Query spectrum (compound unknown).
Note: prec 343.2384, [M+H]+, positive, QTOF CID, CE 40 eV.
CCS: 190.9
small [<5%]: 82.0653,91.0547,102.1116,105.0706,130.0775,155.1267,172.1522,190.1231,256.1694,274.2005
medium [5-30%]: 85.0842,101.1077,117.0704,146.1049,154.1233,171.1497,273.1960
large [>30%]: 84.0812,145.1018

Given [M+H]+, one obtains M = 343.2384 - 1.0073 = 342.2311 Da.
Neutral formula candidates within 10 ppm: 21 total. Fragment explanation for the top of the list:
C14H30N8S -0.8 ppm, 78%
C21H30N2O2 +1.2 ppm, 95%
C14H27FN8O +5.7 ppm, 95%
C17H26N8 +9.0 ppm, 84%
C16H28F2N6 -9.4 ppm, 78%
Tied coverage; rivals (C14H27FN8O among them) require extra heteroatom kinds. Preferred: C21H30N2O2, +1.2 ppm, RDBE 8.
Interpretation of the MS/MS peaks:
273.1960 C17H25N2O+, loss of C4H6O
171.1497 C9H19N2O+, loss of C12H12O
154.1233 C9H16NO+, loss of C12H15NO
145.1018 C11H13+, loss of C10H18N2O2
117.0704 C9H9+, loss of C12H22N2O2
101.1077 C5H13N2+, loss of C16H18O2
84.0812 C5H10N+, loss of C16H21NO2; tetrahydropyridinium (piperidine type)
Fragment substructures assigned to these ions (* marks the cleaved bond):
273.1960 *N1CCC(NC(=O)Cc2ccc3c(c2)CCCC3)CC1
171.1497 *NC1CCN(C(=O)C(C)C)CC1
154.1233 *C1CCN(C(=O)C(C)C)CC1
145.1018 *Cc1ccc2c(c1)CCCC2
The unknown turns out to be N-[1-(2-methylpropanoyl)piperidin-4-yl]-2-(5,6,7,8-tetrahydronaphthalen-2-yl)acetamide; its formula is C21H30N2O2 and its SMILES is CC(C)C(=O)N1CCC(NC(=O)Cc2ccc3c(c2)CCCC3)CC1.
